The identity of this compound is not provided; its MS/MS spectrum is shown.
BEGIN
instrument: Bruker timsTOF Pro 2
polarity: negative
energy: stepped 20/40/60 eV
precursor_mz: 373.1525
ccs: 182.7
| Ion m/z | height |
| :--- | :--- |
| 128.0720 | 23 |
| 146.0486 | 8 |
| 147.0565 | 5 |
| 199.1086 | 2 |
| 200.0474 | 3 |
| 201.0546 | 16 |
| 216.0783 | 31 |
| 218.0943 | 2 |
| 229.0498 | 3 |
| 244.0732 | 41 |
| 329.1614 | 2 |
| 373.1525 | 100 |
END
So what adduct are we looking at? [M-H]-. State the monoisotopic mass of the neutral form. 374.1590. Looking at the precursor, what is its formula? C18H21N4O5-. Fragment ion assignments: 244.0732 C12H10N3O3-, 216.0783 C11H10N3O2-, 128.0720 C6H10NO2-. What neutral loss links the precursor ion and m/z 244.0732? C6H11NO2. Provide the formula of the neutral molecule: C18H22N4O5. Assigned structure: CN(CC(=O)N1CCC(C(=O)O)CC1)C(=O)c1ccc2[nH]c(=O)n(C)c2c1.
